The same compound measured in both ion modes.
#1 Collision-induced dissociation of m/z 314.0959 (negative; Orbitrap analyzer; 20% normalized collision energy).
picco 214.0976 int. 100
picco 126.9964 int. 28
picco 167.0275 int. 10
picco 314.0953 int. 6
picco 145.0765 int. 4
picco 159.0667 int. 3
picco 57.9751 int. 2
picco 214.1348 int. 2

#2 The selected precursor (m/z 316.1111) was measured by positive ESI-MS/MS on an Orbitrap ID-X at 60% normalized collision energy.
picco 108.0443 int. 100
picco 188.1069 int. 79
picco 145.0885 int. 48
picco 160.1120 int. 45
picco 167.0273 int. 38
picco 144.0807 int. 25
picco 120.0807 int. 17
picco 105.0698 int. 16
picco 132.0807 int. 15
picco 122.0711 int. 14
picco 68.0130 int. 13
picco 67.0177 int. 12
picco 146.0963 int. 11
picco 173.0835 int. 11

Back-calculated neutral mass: 315.1032 from 314.0959 as [M-H]-; 315.1038 from 316.1111 as [M+H]+.
FORMULA: C16H17N3O2S
FRAGMENTS: from the [M-H]- precursor, 167.0275 C7H7N2OS-; 126.9964 C4H3N2OS-
SMILES: Cc1cccc(C)c1NC(=O)CC1CSc2nccc(=O)n21
